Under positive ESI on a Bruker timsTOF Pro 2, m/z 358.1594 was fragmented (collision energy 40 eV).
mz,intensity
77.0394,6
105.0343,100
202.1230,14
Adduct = [M+H]+
Neutral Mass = 357.1511
Candidate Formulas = C17H28NO3PS (-1.8 ppm), C10H25FN7O2PS (+2.6 ppm), C19H23N3O2S (+2.9 ppm), C17H25FNO4P (+4.5 ppm); 65 CHNOPSFCl formulas within 10 ppm
Formula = C19H23N3O2S
Fragments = 202.1230 C13H16NO+; 105.0343 C7H5O+; 77.0394 C6H5+
Diagnostic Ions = 105.0343 = benzoyl; 77.0394 = phenyl
Smiles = C(c1nccs1)N(C)C(=O)C1(C)CCCN(C(=O)c2ccccc2)C1
Name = 1-benzoyl-N,3-dimethyl-N-[(1,3-thiazol-2-yl)methyl]piperidine-3-carboxamide
